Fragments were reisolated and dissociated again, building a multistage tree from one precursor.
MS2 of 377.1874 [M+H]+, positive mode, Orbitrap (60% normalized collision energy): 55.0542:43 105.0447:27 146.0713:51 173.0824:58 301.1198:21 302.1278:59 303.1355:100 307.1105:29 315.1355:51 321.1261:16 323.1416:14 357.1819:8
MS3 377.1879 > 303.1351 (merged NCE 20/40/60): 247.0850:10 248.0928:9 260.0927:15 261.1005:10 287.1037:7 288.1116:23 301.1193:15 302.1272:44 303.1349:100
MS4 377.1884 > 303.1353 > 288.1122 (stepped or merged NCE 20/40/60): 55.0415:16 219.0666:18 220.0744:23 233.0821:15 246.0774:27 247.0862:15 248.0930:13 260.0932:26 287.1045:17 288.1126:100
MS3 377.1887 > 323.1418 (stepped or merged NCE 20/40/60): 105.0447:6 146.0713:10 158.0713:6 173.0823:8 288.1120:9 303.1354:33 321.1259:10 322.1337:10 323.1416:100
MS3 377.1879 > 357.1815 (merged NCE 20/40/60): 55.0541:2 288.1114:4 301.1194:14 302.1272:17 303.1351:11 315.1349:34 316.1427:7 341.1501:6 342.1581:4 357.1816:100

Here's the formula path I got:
C21H22FN6+ -(C4H7F)-> C17H15N6+ -(CH3)-> C16H12N6+
C21H22FN6+ -(C4H6)-> C17H16FN6+
C21H22FN6+ -(FH)-> C21H21N6+
Q: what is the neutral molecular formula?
C21H21FN6
Any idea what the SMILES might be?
Cc1c(F)c(Nc2ccc(-c3cn(C)cn3)cn2)cc2c1ncn2CC1CC1
